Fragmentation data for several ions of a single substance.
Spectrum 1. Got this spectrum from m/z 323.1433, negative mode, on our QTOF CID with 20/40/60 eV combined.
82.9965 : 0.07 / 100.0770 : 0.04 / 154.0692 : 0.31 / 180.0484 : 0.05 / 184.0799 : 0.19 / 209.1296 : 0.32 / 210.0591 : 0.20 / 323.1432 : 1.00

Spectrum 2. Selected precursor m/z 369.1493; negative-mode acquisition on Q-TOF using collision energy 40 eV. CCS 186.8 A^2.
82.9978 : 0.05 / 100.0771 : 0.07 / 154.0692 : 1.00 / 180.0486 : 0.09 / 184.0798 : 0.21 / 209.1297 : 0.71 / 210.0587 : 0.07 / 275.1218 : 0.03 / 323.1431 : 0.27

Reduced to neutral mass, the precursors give 324.1506 from 323.1433 as [M-H]-; 324.1511 from 369.1493 as [M+HCOO]-.
formula	C16H24N2O3S
fragments	from the [M+HCOO]- precursor, 323.1431 C16H23N2O3S-, 209.1297 C11H17N2O2-, 184.0798 C9H14NOS-, 180.0486 C9H10NOS-, 154.0692 C8H12NS-
smiles	CC(C)(CO)C(NC(=O)NC1CC2CCC1O2)c1cccs1
name	1-[3-hydroxy-2,2-dimethyl-1-(thiophen-2-yl)propyl]-3-[(1S,2R,4R)-7-oxabicyclo[2.2.1]heptan-2-yl]urea
